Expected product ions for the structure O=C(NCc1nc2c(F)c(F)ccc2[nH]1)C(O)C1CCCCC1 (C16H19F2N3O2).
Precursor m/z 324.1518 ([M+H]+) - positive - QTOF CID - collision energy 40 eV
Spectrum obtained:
95.086=0.116|167.042=1.000|184.068=0.069
Collision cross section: 177.6
